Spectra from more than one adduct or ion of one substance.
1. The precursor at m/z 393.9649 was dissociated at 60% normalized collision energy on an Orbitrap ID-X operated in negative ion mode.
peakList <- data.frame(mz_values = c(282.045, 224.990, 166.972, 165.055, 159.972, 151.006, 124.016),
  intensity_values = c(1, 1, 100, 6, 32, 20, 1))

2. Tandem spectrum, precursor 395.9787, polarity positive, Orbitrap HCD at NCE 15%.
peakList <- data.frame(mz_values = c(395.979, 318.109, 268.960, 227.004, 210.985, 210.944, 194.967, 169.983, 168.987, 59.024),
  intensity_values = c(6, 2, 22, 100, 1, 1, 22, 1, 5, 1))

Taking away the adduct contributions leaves 394.9722 from 393.9649 as [M-H]-, 394.9714 from 395.9787 as [M+H]+.
FORMULA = C16H11Cl2N3OS2
FRAGMENTS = from the [M+H]+ precursor, 268.960 C10H6ClN2OS2+; 227.004 C9H8ClN2OS+; 194.967 C9H4ClOS+; 168.987 C8H6ClS+
SMILES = O=C(NNC(=S)Nc1ccc(Cl)cc1)c1sc2ccccc2c1Cl
NAME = 1-[(3-chloro-1-benzothiophene-2-carbonyl)amino]-3-(4-chlorophenyl)thiourea
